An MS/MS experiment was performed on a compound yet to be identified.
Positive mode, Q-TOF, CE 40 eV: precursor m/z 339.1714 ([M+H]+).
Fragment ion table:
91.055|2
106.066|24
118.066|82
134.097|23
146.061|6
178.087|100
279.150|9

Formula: C20H22N2O3
Smiles: COC(=O)CNc1ccc(CC(=O)N2CCCc3ccccc32)cc1
